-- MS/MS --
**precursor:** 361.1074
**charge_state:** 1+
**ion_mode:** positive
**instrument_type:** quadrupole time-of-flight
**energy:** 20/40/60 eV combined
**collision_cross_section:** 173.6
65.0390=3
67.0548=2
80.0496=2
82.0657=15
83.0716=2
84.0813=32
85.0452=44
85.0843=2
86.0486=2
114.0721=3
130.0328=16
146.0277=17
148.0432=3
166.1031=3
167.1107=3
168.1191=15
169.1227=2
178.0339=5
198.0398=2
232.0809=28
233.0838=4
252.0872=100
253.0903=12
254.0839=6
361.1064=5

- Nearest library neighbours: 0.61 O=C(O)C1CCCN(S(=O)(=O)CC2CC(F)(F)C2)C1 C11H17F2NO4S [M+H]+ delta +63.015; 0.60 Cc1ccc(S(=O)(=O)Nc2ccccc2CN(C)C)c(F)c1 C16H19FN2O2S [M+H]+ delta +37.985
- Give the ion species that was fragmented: [M+H]+
- Which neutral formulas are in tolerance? C12H22F2N2O4S2 (+3.4 ppm), C13H22ClFO8 (+3.9 ppm), C12H17FN6O4S (-4.1 ppm), C14H27Cl2O4P (-6.3 ppm), C14H19Cl2FN6 (-8.6 ppm); 119 CHNOPSFCl formulas within 10 ppm
- Give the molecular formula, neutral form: C12H22F2N2O4S2
- PRECURSOR_FORMULA: C12H23F2N2O4S2+
- Write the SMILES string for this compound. CN(C)S(=O)(=O)C1CCCN(S(=O)(=O)CC2CC(F)(F)C2)C1
